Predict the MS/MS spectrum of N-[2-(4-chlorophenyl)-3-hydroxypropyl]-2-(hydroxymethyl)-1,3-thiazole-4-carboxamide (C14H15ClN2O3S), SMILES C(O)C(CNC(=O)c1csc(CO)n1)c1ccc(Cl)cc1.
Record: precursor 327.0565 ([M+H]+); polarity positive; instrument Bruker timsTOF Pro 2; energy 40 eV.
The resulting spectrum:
(111.985, 4)
(114.001, 6)
(115.054, 22)
(116.062, 27)
(125.015, 22)
(141.996, 100)
(151.031, 28)
(160.007, 3)
